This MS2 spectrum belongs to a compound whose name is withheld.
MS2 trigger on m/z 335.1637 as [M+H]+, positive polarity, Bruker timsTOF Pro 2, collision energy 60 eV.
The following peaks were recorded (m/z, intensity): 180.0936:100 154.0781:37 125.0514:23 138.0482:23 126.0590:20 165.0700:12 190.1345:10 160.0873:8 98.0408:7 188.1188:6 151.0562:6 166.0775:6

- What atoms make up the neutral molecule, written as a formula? C15H19FN6O2
- What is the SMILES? n1nc(C(=O)OC)cn1C1CCCN(c2ncnc(CC)c2F)C1
